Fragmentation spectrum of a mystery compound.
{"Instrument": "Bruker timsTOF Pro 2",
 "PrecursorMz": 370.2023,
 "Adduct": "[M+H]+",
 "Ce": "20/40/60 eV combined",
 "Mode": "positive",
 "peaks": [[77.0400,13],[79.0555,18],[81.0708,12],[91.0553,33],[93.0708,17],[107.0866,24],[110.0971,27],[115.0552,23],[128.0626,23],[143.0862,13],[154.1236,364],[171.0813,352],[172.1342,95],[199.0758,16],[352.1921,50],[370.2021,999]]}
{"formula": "C22H27NO4", "smiles": "O=C(Cc1coc2cc3c(cc12)CCC3)N1CC(O)CC2(CCOCC2)C1", "name": "1-{4-hydroxy-9-oxa-2-azaspiro[5.5]undecan-2-yl}-2-{5H,6H,7H-indeno[5,6-b]furan-3-yl}ethan-1-one"}
